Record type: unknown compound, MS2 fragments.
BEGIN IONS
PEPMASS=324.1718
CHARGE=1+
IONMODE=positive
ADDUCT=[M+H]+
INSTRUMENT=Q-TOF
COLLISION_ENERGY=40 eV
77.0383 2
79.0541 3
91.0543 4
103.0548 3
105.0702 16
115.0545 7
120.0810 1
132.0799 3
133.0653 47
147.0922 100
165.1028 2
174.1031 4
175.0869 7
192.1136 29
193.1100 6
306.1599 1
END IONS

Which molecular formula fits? C19H21N3O2
Structural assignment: O=C(NC1c2ccccc2CC1O)c1cc(N2CCCC2)ccn1
